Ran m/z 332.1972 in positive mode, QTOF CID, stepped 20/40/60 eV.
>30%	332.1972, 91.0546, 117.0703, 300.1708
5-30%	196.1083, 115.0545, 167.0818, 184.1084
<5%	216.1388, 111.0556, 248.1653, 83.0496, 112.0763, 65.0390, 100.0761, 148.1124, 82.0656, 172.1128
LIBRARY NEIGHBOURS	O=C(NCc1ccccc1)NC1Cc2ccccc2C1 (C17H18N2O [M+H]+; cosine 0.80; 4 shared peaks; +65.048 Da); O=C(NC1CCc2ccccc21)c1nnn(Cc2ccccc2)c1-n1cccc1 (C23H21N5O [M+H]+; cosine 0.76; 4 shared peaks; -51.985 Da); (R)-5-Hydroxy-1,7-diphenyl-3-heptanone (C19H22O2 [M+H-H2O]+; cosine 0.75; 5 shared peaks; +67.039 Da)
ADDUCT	[M+H]+
FORMULA	C18H25N3O3
PRECURSOR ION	C18H26N3O3+
FRAGMENTS	300.1708 C17H22N3O2+; 117.0703 C9H9+; 91.0546 C7H7+
DIAGNOSTIC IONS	91.0546 = benzyl/tropylium
SMILES	N(CC1CCC(c2nc(C)no2)O1)C(COC)Cc1ccccc1
NAME	(1-methoxy-3-phenylpropan-2-yl)({[(2R,5S)-5-(3-methyl-1,2,4-oxadiazol-5-yl)oxolan-2-yl]methyl})amine
